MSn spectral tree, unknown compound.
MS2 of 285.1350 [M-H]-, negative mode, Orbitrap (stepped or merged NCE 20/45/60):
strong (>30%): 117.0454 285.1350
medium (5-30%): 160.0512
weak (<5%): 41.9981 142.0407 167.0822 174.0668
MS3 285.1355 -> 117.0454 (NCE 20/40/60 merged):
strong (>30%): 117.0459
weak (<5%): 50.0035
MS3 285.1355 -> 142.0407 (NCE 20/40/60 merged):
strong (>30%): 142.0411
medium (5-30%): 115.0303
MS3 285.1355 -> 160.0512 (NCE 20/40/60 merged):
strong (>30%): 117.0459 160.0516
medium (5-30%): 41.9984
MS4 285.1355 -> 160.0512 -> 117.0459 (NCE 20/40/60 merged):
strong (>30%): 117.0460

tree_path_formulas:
C15H17N4O2- -(C8H12N2O2)-> C7H5N2-
C15H17N4O2- -(C7H13NO2)-> C8H4N3-
C15H17N4O2- -(C7H11NO)-> C8H6N3O- -(CHNO)-> C7H5N2-
{"formula": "C15H18N4O2", "smiles": "CNC(=O)C1CCCC1NC(=O)c1ccc2[nH]ccc2n1"}
